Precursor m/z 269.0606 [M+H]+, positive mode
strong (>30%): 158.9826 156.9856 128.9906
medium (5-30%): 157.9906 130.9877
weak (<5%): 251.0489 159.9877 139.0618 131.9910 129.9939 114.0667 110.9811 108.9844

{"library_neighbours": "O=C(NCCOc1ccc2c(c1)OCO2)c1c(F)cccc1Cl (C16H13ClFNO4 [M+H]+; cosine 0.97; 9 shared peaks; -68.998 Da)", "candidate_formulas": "C11H10ClFN4O (+2.3 ppm), C16H12O2S (-9.2 ppm), C10H11F3O5 (-9.5 ppm); 39 CHNOPSFCl formulas within 10 ppm", "formula": "C11H10ClFN4O", "smiles": "Cc1nc(NC(=O)c2ccc(F)c(Cl)c2)n(C)n1", "name": "3-chloro-N-(1,3-dimethyl-1H-1,2,4-triazol-5-yl)-4-fluorobenzamide", "instrument": "Bruker timsTOF Pro 2", "collision_energy": "40 eV", "ccs": "157.9"}
